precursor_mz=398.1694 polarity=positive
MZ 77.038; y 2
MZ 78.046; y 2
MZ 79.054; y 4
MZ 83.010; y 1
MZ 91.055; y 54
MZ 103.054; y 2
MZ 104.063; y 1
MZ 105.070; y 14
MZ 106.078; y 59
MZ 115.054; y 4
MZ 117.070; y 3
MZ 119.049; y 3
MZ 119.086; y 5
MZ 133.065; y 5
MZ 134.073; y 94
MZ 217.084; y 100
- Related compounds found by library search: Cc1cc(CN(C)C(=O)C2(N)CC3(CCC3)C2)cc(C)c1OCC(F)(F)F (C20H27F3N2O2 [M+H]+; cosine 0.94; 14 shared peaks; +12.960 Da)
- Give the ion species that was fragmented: [M+H]+
- Which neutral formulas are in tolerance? C13H28Cl2F3N5O (-0.4 ppm), C14H26ClF2N7S (-1.4 ppm), C19H22F3N3O3 (+2.0 ppm), C16H24ClF4N5 (-8.8 ppm); 109 CHNOPSFCl formulas within 10 ppm
- Proposed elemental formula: C19H22F3N3O3
- What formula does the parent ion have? C19H23F3N3O3+
- Top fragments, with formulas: 217.084 C11H12F3O+, 133.065 C9H9O+, 119.086 C9H11+, 119.049 C8H7O+, 115.054 C9H7+, 105.070 C8H9+, 91.055 C7H7+
- In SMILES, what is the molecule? c1(C)cc(CN(C)C(=O)c2nc(C)c(C)[nH]c2=O)cc(C)c1OCC(F)(F)F
- Instrument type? Bruker timsTOF Pro 2
- CE: 60 eV
- Collision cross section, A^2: 190.9
